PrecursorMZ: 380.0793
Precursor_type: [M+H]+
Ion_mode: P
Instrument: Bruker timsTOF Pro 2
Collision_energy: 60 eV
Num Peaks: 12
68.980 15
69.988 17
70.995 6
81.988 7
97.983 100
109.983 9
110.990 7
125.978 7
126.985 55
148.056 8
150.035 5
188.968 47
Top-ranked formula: C18H18FNO3S2
Best-matching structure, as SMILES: CS(=O)(=O)c1ccc(C(=O)N2CC3(CCCC3)c3cccc(F)c32)s1
